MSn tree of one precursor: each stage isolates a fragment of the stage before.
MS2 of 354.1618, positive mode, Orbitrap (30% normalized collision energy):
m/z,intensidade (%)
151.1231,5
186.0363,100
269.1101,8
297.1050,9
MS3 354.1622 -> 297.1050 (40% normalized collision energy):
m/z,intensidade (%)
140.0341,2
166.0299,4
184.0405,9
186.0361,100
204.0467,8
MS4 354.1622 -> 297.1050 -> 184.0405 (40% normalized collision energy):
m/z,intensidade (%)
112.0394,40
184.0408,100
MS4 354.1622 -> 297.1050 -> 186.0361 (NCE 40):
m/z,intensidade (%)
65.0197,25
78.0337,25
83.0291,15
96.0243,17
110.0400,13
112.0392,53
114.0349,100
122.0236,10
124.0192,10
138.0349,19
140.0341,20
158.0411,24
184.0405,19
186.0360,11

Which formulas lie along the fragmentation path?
C17H22F2N3O3+ -(C3H7N)-> C14H15F2N2O3+ -(C6H9NO)-> C8H6F2NO2+
{"adduct": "[M+H]+", "formula": "C17H21F2N3O3", "smiles": "FC(F)COc1ncccc1C(=O)N1CCCC(C(=O)NC2CC2)C1"}
